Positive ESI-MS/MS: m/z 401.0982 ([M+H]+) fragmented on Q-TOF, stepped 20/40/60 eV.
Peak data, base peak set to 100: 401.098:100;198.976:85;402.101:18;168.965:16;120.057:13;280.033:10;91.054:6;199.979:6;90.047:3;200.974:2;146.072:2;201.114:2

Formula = C19H21BrN4O
Smiles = N1(Cc2cc(OC)ccc2Br)CCC(c2nnc3ccccn23)CC1
